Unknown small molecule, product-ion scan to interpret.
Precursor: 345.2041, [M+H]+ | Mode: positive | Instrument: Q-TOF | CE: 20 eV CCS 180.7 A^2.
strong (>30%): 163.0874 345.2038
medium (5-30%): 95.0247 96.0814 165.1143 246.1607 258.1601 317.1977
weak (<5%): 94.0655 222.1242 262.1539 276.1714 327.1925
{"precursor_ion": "C17H25N6O2+", "fragments": "258.1601 C15H20N3O+; 246.1607 C14H20N3O+; 165.1143 C8H13N4+; 163.0874 C9H11N2O+; 96.0814 C6H10N+", "formula": "C17H24N6O2", "smiles": "O=C(c1ccn(C2CCCC2)n1)N1CCCC(O)(Cn2ccnn2)C1"}
